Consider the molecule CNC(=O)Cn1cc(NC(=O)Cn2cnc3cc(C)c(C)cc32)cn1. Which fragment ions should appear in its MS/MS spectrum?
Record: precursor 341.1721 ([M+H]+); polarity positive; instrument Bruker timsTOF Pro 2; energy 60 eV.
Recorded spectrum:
#mass,Relative
81.045,0.24
93.045,0.04
94.041,0.03
96.056,0.04
105.070,0.04
108.056,0.24
109.040,0.05
111.056,0.04
120.081,0.06
131.061,0.11
136.051,0.13
144.069,0.04
145.076,0.13
147.092,1.00
159.092,0.53
Collision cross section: 179.6
